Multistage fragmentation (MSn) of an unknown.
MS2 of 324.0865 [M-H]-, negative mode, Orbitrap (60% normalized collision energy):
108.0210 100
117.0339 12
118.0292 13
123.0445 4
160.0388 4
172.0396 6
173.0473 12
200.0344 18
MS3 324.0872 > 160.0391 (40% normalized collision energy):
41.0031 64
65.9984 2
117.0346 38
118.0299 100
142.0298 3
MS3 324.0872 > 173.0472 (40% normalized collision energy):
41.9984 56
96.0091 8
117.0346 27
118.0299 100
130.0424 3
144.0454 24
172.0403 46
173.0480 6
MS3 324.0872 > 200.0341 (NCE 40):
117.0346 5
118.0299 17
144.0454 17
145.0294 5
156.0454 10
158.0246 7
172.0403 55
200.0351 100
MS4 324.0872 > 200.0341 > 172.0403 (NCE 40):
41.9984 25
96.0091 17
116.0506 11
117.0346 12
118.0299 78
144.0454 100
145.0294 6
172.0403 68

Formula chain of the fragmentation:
C18H14NO5- -(C8H7O3)-> C10H7NO2-
C18H14NO5- -(C7H8O2)-> C11H6NO3- -(CO)-> C10H6NO2-
formula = C18H15NO5
smiles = COc1ccc(OCC(=O)Nc2cc(=O)oc3ccccc23)cc1
